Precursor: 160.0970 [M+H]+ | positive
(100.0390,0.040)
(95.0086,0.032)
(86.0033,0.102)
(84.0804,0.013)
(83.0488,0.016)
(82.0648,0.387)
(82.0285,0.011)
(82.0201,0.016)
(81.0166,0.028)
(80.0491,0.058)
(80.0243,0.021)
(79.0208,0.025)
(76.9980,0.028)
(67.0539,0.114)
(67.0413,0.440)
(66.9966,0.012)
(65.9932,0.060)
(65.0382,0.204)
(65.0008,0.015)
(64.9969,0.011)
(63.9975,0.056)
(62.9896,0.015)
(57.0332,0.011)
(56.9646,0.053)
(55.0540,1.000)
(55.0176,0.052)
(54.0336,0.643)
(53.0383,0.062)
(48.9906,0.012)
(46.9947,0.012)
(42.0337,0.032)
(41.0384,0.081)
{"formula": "C7H13NO3", "groups": "carboxylic acid, methoxy, primary amine", "smiles": "COC1(C(N)C(=O)O)CCC1", "instrument": "Orbitrap ID-X", "collision_energy": "60% (normalized)"}
